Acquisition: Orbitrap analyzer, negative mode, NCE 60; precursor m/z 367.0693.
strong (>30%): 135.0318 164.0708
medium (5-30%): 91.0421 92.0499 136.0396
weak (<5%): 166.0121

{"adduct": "[M+Cl]-", "candidate_formulas": "C11H17ClN6O4 (-0.2 ppm), C19H21ClOS (-0.8 ppm), C17H17FN2O2S (+1.3 ppm), C11H23Cl2FN4S (-1.7 ppm), C16H19ClF2O3 (+2.5 ppm); 36 CHNOPSFCl formulas within 5 ppm", "formula": "C17H17FN2O2S", "smiles": "CCOC(=O)c1ccc(NC(=S)NCc2ccc(F)cc2)cc1"}
